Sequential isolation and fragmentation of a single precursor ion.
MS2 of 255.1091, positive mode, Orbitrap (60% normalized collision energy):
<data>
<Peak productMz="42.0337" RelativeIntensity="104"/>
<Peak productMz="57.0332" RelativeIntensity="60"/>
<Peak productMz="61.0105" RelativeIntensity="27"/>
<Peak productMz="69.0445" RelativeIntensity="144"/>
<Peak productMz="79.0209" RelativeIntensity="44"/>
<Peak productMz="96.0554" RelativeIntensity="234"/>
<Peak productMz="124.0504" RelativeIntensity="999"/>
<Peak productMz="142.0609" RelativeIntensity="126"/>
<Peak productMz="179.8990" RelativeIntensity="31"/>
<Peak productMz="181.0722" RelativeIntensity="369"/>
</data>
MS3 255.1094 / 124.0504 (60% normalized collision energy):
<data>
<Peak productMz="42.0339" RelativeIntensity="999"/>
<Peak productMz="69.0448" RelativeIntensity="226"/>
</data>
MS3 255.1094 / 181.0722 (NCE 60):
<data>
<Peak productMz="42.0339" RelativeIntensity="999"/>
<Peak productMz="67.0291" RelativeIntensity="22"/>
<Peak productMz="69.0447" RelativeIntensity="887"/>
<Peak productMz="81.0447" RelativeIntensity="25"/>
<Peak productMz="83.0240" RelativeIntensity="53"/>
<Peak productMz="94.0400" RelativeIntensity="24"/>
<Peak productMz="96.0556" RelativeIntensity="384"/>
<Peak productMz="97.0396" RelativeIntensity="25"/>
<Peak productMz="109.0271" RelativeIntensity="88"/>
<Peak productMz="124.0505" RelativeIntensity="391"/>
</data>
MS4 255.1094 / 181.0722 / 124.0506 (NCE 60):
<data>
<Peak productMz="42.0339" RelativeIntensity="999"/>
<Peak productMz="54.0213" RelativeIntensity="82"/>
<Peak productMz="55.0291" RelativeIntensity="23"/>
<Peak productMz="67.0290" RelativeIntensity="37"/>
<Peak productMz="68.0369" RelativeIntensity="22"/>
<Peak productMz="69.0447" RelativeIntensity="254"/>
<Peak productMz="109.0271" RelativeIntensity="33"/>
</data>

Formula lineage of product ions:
C10H15N4O4+, minus C3H6O2 gives C7H9N4O2+, minus C2H3NO gives C5H6N3O+
ADDUCT: [M+H]+
FORMULA: C10H14N4O4
SMILES: OC(CO)Cn1cnc2c1c(=O)n(C)c(=O)n2C
NAME: dyphylline
